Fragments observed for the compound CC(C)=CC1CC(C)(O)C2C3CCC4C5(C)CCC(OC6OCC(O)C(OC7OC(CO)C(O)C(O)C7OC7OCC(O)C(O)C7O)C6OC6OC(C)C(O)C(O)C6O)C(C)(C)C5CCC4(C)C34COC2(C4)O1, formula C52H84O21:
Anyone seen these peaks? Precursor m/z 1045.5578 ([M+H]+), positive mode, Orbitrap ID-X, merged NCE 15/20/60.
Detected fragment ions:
85.0281 25 C4H5O2+
97.0282 13 C5H5O2+
111.0438 15 C6H7O2+
115.0388 15 C5H7O3+
123.1166 27
129.0544 22 C6H9O3+
147.0650 15 C6H11O4+
225.0758 15
279.1077 50 C11H19O8+
309.1182 13 C12H21O9+
437.3410 16 C30H45O2+
455.3514 100 C30H47O3+
